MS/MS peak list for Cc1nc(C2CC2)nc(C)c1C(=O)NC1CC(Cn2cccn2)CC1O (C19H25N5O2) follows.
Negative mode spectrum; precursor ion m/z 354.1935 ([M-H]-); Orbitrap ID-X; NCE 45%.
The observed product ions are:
41.998 100 CNO-
67.030 83 C3H3N2-
147.092 99 C9H11N2-
